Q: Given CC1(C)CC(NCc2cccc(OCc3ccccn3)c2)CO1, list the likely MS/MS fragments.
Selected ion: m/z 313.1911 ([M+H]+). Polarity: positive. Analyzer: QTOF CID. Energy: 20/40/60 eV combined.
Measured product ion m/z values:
MZ: 198.0921 257.1293 170.0970 92.0501 196.0765 154.0657 93.0576 313.1916 183.0686 180.0811 168.0812 240.1055 239.1187 91.0548 146.0609 78.0343 130.0659 167.0740 147.0681
relative abundance: 1.00 0.51 0.23 0.20 0.11 0.10 0.09 0.09 0.09 0.08 0.08 0.05 0.04 0.03 0.03 0.03 0.03 0.02 0.02
label: [C13H12NO+] [C15H17N2O2+] [C12H12N+] [C6H6N+] [C13H10NO+] [C11H8N+] [C6H7N+] [C19H25N2O2+] [C12H9NO+] [C13H10N+] [C12H10N+] - [C15H15N2O+] [C7H7+] [C9H8NO+] [C5H4N+] [C9H8N+] [C12H9N+] [C9H9NO+]
